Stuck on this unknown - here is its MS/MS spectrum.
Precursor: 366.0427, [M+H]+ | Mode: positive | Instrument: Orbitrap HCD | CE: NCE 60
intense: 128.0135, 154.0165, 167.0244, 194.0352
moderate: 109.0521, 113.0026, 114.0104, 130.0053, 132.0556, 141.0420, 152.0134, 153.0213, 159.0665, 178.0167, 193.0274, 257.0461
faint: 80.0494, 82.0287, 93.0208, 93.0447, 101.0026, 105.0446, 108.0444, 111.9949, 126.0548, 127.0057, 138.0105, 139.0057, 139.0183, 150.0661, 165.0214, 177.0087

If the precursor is [M+H]+, then M = 366.0427 - 1.0073 = 365.0354 Da.
Taking C14H12ClN5O3S from the 71 candidates at 5 ppm (+1.3 ppm error, RDBE 11).
Identify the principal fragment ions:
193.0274 C8H6ClN4+, loss of C6H7NO3S
178.0167 C8H5ClN3+, loss of C6H8N2O3S
159.0665 C8H7N4+, loss of C6H6ClNO3S
114.0104 C5H5ClN+, loss of C9H8N4O3S
Which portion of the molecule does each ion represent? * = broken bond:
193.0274 *Nc1ccn(-c2ncccc2Cl)n1
178.0167 *c1ccn(-c2ncccc2Cl)n1
159.0665 *Nc1ccn(-c2ncccc2*)n1
114.0104 *c1ncccc1Cl
Pretty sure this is N-[1-(3-chloropyridin-2-yl)-1H-pyrazol-3-yl]-5-methoxypyridine-3-sulfonamide, C14H12ClN5O3S, SMILES COc1cncc(S(=O)(=O)Nc2ccn(-c3ncccc3Cl)n2)c1.
